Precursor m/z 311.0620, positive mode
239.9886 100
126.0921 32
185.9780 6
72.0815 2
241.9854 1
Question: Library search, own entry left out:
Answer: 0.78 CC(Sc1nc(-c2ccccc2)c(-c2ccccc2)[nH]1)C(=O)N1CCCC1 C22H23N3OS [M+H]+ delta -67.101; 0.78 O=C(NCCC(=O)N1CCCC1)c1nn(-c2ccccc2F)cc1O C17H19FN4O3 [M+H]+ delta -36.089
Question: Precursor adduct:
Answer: [M+H]+
Question: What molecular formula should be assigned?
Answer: C14H15ClN2O2S
Question: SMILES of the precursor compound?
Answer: O=C(CCSc1nc2cc(Cl)ccc2o1)N1CCCC1
Question: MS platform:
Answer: Bruker timsTOF Pro 2
Question: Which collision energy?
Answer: 20/40/60 eV combined
Question: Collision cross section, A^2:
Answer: 171.3
